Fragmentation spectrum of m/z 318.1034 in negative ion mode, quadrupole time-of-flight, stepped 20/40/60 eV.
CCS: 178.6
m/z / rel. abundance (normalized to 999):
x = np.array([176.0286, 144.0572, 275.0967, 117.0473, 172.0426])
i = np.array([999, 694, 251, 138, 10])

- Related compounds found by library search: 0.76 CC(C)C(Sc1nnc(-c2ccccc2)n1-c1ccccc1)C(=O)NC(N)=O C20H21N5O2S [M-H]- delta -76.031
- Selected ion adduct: [M-H]-
- Predicted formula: C14H17N5O2S
- Exercise: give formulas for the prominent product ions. 275.0967 C13H15N4OS-, 176.0286 C8H6N3S-, 144.0572 C8H6N3-
- Functional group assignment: amide, imide, urea, thioether, benzene ring
- Output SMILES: C(N)(=O)NC(=O)C(Sc1nncn1-c1ccccc1)C(C)C
